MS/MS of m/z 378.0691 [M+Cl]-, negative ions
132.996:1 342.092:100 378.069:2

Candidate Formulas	C25H13NO (0.0 ppm), C17H17N3O3S (+1.9 ppm), C16H22ClNO3S (-3.5 ppm), C15H19FNO5P (+3.5 ppm), C12H24Cl2N3O2P (+4.0 ppm); 37 CHNOPSFCl formulas within 5 ppm
Formula	C17H17N3O3S
Fragments	342.092 C17H16N3O3S-
Smiles	CS(=O)(=O)CCC(=O)Nc1ccc(-n2cnc3ccccc32)cc1
Instrument	Orbitrap ID-X
Collision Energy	NCE 15%
